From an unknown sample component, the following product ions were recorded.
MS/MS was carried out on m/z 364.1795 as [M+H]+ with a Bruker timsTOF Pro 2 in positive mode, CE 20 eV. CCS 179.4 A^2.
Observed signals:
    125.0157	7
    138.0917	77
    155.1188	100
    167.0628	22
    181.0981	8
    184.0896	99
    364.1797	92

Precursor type [M+H]+; M(neutral) = 364.1795 - 1.0073 = 363.1722 Da.
Mass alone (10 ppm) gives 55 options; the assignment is C19H26ClN3O2, error +2.4 ppm, RDBE 8.
With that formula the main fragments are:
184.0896 C10H15ClN+, loss of C9H12N2O2
167.0628 C10H12Cl+, loss of C9H15N3O2
155.1188 C8H15N2O+, loss of C11H12ClNO
138.0917 C8H12NO+, loss of C11H15ClN2O
125.0157 C7H6Cl+, loss of C12H21N3O2; chlorobenzyl
Which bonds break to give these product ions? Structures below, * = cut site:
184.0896 *NCC(C)(C)c1cccc(Cl)c1
167.0628 *CC(C)(C)c1cccc(Cl)c1
155.1188 *NC(C)Cc1c(C)noc1C
138.0917 *C(C)Cc1c(C)noc1C
Note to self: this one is Cc1noc(C)c1CC(C)NC(=O)NCC(C)(C)c1cccc(Cl)c1, C19H26ClN3O2.
